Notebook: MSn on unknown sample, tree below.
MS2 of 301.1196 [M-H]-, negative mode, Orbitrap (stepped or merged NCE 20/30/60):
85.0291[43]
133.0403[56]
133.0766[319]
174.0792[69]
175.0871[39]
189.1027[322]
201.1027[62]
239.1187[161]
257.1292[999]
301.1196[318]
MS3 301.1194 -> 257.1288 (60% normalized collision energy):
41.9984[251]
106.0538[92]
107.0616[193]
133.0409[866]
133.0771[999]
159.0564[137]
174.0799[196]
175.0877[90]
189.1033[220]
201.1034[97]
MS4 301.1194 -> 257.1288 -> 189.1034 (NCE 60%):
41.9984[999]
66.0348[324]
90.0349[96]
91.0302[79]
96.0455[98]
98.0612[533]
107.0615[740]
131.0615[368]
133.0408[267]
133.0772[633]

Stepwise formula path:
C16H17N2O4- -(CO2)-> C15H17N2O2- -(C4H4O)-> C11H13N2O-
- Identify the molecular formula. C16H18N2O4
- Please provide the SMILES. O=C1CCCCN1c1cccc(NC(=O)C2(C(=O)O)CC2)c1
